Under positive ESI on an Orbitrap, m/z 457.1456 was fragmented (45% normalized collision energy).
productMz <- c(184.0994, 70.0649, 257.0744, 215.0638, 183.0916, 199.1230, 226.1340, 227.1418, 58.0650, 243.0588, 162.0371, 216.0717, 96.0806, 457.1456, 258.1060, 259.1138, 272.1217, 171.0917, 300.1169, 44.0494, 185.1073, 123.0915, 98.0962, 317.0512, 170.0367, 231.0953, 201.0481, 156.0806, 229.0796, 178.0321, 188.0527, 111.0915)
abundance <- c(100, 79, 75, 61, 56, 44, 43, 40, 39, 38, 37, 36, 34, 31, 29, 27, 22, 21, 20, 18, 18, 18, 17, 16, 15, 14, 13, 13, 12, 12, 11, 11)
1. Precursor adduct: [M+H]+
2. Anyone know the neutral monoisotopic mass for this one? 456.1387
3. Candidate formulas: C23H25ClN4O2S (-0.8 ppm), C13H30Cl2N4O9 (-1.4 ppm), C17H25F4N4O2PS (+2.5 ppm); 160 CHNOPSFCl formulas within 5 ppm
4. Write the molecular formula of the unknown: C23H25ClN4O2S
5. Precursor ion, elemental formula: C23H26ClN4O2S+
6. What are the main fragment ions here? 257.0744 C14H13N2OS+, 226.1340 C14H16N3+, 215.0638 C12H11N2S+, 199.1230 C13H15N2+, 184.0994 C12H12N2+, 183.0916 C12H11N2+, 70.0649 C4H8N+, 58.0650 C3H8N+
7. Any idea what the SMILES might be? c1ccccc1C1=NC2(CCN(C)CC2)N=C1SCC(=O)Nc1ccc(OC)c(Cl)c1
